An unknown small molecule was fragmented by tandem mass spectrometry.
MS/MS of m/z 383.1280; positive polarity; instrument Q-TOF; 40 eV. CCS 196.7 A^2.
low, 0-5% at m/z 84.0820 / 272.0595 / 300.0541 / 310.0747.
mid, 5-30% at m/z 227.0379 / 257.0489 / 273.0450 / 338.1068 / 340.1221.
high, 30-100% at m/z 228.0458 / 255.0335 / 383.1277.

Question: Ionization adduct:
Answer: [M+H]+
Question: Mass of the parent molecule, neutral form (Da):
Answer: 382.1197
Question: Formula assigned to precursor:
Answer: C20H20ClN4O2+
Question: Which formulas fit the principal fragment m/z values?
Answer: 340.1221 C19H19ClN3O+, 338.1068 C19H17ClN3O+, 257.0489 C14H10ClN2O+, 255.0335 C14H8ClN2O+, 227.0379 C13H8ClN2+
Question: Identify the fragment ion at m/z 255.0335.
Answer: C14H8ClN2O+
Question: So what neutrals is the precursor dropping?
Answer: CHNO (isocyanic acid) to 340.1221; CH3NO (formamide (or NH3 + CO)) to 338.1068
Question: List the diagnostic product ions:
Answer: 84.0820 = tetrahydropyridinium (piperidine type)
Question: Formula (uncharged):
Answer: C20H19ClN4O2
Question: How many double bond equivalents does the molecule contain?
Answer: 13
Question: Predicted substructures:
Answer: amide, benzene ring, piperidine, imidazole, aryl chloride
Question: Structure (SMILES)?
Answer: NC(=O)C1CCCCN1C(=O)c1ccc2ncn(-c3ccc(Cl)cc3)c2c1
